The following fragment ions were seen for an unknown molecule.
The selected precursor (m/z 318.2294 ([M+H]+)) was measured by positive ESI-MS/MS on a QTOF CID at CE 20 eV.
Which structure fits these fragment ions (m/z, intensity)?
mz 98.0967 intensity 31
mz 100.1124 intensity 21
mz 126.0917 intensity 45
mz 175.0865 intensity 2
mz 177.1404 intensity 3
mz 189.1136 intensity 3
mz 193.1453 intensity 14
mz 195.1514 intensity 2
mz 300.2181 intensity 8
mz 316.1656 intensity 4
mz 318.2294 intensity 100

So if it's [M+H]+, the molecule itself is 318.2294 - 1.0073 = 317.2221 Da.
Candidates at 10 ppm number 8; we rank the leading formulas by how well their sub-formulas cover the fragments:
C17H27N5O +1.8 ppm, 97%
C15H32N3O2P -3.4 ppm, 95%
C16H32ClN3O -4.0 ppm, 94%
C16H31NO5 +6.0 ppm, 91%
Assigned: C17H27N5O; ppm error +1.8; rings + double bonds 7.
How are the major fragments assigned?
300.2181 C17H26N5+, loss of water (H2O)
193.1453 C10H17N4+, loss of C7H11NO
177.1404 C11H17N2+, loss of C6H11N3O
126.0917 C7H12NO+, loss of C10H16N4
100.1124 C6H14N+, loss of C11H14N4O
98.0967 C6H12N+, loss of C11H16N4O
Identification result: 2-[cyclopropyl(ethyl)amino]-1-(3-{methyl[(pyrimidin-2-yl)methyl]amino}pyrrolidin-1-yl)ethan-1-one (C17H27N5O) with SMILES CCN(CC(=O)N1CCC(N(C)Cc2ncccn2)C1)C1CC1.
